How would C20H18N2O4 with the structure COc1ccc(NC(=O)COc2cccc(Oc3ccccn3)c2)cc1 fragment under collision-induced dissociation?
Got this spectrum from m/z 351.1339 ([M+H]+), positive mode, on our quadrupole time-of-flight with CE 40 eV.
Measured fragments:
   Product m/z      Abundance     Annotation
--------------------------------------------
        77.039              8          C6H5+
        78.036              5         C5H4N+
        96.045              8        C5H6NO+
       104.051              4         C7H6N+
       105.034             25         C7H5O+
       121.066             34
       133.054              3        C8H7NO+
       136.076             42       C8H10NO+
       144.082              8       C10H10N+
       154.066              5        C11H8N+
       156.082              5       C11H10N+
       164.071              8      C9H10NO2+
       170.061             11       C11H8NO+
       172.077             47      C11H10NO+
       182.061              4       C12H8NO+
       188.071            100     C11H10NO2+
       200.071             47     C12H10NO2+
       228.066              7     C13H10NO3+
       333.126              4    C20H17N2O3+
